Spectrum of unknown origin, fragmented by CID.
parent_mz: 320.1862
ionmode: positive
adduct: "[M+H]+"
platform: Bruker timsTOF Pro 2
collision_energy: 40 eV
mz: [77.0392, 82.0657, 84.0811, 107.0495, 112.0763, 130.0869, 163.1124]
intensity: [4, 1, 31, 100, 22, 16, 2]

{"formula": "C18H25NO4", "smiles": "CC(C)COc1ccc(CC(=O)N2CCC(C)(C(=O)O)C2)cc1"}
